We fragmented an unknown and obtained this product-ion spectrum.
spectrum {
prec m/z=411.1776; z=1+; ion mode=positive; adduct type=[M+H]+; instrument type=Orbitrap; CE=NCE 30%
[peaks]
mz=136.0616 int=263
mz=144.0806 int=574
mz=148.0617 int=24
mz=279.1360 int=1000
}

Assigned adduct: [M+H]+. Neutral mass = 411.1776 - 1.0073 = 410.1703 Da.
Taking C20H22N6O4 from the 68 candidates at 5 ppm (+0.2 ppm error, RDBE 13).
Working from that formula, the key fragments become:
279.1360 C15H15N6+, loss of an anhydropentose (C5H8O4)
144.0806 C10H10N+, loss of C10H13N5O4
136.0616 C5H6N5+, loss of C15H17NO4; protonated adenine
Name: A2AR-agonist-1; Formula: C20H22N6O4; SMILES: OCC1OC(n2cnc3c(NCCc4c[nH]c5ccccc45)ncnc32)C(O)C1O
